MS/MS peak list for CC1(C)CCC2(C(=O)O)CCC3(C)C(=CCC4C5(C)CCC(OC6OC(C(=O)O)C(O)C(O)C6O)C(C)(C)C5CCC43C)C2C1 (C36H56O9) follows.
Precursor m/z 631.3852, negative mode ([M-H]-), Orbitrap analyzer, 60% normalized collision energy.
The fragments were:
Dominant (>30%): 75.008 [C2H3O3-], 85.029 [C4H5O2-], 113.024 [C5H5O3-]. Intermediate (5-30%): 55.019 [C3H3O-], 57.034 [C3H5O-], 59.013 [C2H3O2-], 71.013 [C3H3O2-], 72.993 [C2HO3-], 83.013 [C4H3O2-], 87.008 [C3H3O3-], 95.013 [C5H3O2-], 99.008 [C4H3O3-], 455.352 [C30H47O3-]. Minor (<5%): 67.019 [C4H3O-], 68.998 [C3HO2-], 112.016 [C5H4O3-], 115.003 [C4H3O4-], 116.011 [C4H4O4-], 117.019 [C4H5O4-], 453.334 [C30H45O3-].
